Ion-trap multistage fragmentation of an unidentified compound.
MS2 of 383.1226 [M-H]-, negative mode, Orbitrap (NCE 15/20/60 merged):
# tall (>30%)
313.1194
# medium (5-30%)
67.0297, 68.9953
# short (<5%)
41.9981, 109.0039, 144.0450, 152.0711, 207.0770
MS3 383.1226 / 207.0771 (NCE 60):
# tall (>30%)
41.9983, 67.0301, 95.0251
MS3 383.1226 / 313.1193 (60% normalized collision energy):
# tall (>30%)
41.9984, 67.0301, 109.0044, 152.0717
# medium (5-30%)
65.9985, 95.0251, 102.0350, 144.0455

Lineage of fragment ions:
C18H18F3N2O4-, minus C8H7F3O gives C10H11N2O3-
C18H18F3N2O4-, minus CHF3 gives C17H17N2O4-
Q: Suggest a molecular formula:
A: C18H19F3N2O4
Q: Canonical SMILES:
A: C1CC(c2nc(C(=O)NCC(O)(c3ccccc3)C(F)(F)F)co2)CCO1
